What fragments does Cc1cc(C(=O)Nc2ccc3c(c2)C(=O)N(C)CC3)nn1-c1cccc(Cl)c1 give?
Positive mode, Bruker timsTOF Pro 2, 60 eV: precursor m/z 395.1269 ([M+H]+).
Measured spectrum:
219.0324	100
184.0640	12
176.0144	11
164.0272	5
156.0686	43
155.0613	58
150.0113	17
129.0579	9
128.0503	5
122.9999	5
114.0344	5
111.0003	3
